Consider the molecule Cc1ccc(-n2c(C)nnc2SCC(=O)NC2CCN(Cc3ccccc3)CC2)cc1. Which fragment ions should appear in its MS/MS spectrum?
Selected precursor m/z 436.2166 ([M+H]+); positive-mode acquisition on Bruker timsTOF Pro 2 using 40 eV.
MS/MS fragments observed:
+++ (30-100%) at m/z 246.070.
++ (5-30%) at m/z 91.054 174.103 174.129 191.155 218.075 248.066 263.121.
CCS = 206.5
